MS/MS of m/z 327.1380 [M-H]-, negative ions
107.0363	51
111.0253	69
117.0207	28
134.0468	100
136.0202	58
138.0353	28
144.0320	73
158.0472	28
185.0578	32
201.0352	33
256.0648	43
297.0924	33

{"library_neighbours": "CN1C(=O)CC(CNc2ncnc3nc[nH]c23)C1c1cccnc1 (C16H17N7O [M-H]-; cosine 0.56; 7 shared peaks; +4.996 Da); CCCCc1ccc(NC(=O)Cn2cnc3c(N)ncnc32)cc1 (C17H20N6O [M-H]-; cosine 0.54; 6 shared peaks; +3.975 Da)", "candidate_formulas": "C16H17FN6O (+1.5 ppm), C15H27ClF2OS (+4.1 ppm), C20H21FO3 (-6.7 ppm); 50 CHNOPSFCl formulas within 10 ppm", "formula": "C16H17FN6O", "fragments": "297.0924 C14H10FN6O-, 111.0253 C6H4FO-, 107.0363 C4H3N4-", "name": "N4-[1-(3-fluoro-4-methoxyphenyl)ethyl]-6-(1H-pyrazol-1-yl)pyrimidine-4,5-diamine", "smiles": "Fc1cc(C(C)Nc2ncnc(-n3cccn3)c2N)ccc1OC", "instrument": "Bruker timsTOF Pro 2", "collision_energy": "60 eV", "ccs": "181.5"}
